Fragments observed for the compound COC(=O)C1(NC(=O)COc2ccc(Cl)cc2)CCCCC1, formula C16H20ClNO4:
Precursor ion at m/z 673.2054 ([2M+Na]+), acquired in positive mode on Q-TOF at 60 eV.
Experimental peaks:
{"mzs": [348.097,162.086,238.101], "intensities": [1.000,0.062,0.045], "ion": ["C16H20ClNNaO4+","","C13H17ClNO+"]}
